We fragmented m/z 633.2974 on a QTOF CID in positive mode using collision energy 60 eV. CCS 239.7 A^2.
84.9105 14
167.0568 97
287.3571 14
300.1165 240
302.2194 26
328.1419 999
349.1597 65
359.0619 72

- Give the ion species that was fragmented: [2M+Na]+
- What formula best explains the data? C16H20FN3O2
- Ring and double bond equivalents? 8
